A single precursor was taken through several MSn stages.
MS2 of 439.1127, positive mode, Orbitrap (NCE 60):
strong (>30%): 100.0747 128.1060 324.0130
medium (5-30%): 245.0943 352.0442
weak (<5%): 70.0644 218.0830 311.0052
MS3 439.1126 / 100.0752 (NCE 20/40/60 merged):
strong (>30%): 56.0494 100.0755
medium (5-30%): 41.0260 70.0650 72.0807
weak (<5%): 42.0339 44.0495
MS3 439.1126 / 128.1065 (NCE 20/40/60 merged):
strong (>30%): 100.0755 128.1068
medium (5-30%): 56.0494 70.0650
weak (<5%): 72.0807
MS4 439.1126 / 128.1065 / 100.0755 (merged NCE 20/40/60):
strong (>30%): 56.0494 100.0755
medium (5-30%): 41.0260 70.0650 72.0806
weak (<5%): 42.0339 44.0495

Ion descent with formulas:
C22H24BrN4O+, minus C17H14BrN3 gives C5H10NO+
C22H24BrN4O+, minus C15H10BrN3 gives C7H14NO+, minus C2H4 gives C5H10NO+
{"adduct": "[M+H]+", "formula": "C22H23BrN4O", "name": "2-(4-bromophenyl)-1-[3-(4-morpholinyl)propyl]-1H-imidazo[1,2-a]benzimidazole", "smiles": "Brc1ccc(-c2cn3c4ccccc4nc3n2CCCN2CCOCC2)cc1"}
